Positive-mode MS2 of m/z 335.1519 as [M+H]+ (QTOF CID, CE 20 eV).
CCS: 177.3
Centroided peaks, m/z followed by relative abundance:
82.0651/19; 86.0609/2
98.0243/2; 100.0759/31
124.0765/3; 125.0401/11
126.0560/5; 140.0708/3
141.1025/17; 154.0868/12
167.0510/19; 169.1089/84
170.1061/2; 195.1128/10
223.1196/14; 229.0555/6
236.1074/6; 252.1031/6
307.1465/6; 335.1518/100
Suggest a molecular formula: C16H19FN4O3. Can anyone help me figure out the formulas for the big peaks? 169.1089 C7H13N4O+; 100.0759 C5H10NO+; 82.0651 C5H8N+. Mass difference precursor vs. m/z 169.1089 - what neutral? C9H7FO2. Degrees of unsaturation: 9. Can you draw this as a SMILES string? O=C(CCOc1ccc(F)cc1)N1CCC(O)(Cn2ccnn2)C1.
